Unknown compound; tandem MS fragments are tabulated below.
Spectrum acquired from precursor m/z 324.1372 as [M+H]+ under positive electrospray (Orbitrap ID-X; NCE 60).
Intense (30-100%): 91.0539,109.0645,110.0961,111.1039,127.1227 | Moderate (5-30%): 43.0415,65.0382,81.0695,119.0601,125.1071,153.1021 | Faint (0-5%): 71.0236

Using [M+H]+, the arithmetic 324.1372 - 1.0073 gives 323.1299 Da for M.
Taking C15H21N3O3S from the 20 candidates at 5 ppm (-1.4 ppm error, RDBE 7).
Going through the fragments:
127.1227 C7H15N2+, loss of C8H7NO3S
119.0601 C7H7N2+, loss of C8H15NO3S
111.1039 C7H13N+, loss of C8H9N2O3S
110.0961 C7H12N+, loss of C8H10N2O3S
91.0539 C7H7+, loss of C8H15N3O3S
Answer: gliclazide; C15H21N3O3S; c1cc(C)ccc1S(=O)(=O)NC(=O)NN1CC2CCCC2C1
Which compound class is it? Benzenesulfonamides
